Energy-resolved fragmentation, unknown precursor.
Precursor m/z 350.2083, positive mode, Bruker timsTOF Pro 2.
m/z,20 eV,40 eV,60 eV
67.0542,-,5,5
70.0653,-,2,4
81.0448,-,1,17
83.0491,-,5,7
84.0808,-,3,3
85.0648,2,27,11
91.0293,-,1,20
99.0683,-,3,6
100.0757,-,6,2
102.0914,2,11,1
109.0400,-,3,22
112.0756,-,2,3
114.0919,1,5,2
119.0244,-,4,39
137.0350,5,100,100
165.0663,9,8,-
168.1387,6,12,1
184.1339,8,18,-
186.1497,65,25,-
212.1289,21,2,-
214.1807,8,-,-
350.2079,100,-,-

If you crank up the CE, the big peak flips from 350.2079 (C18H28N3O4+) to 137.0350 (C6H5N2O2+).
adduct: [M+H]+
fragments: 212.1289 C11H18NO3+; 186.1497 C10H20NO2+; 184.1339 C10H18NO2+; 168.1387 C10H18NO+; 137.0350 C6H5N2O2+; 119.0244 C6H3N2O+; 109.0400 C5H5N2O+; 102.0914 C5H12NO+
formula: C18H27N3O4
smiles: N(C(=O)N(CC1CCCO1)CC1CCCO1)c1cccnc1OCC
